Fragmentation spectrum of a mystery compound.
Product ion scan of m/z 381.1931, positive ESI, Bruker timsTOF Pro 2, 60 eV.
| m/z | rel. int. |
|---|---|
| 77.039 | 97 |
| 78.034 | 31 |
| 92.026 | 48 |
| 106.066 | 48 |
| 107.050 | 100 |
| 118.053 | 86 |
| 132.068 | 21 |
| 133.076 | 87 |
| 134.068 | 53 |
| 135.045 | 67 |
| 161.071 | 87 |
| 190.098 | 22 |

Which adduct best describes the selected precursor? [M+H]+. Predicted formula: C21H24N4O3. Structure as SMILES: n1cc(C(=O)N2CCN(C(=O)c3cccc(OC)c3)CC2)ccc1NC1CC1.
